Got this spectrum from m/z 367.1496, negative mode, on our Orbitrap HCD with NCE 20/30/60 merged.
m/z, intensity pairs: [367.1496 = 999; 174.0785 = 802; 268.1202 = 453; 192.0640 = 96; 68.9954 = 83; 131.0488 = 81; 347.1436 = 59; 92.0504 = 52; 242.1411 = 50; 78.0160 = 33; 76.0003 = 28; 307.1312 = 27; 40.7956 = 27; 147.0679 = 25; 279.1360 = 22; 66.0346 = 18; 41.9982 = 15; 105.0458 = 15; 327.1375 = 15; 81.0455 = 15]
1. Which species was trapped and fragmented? [M-H]-
2. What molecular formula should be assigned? C16H19F3N6O
3. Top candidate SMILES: Cn1nccc1-c1ccc(N2CCC(C(=O)NCC(F)(F)F)CC2)nn1
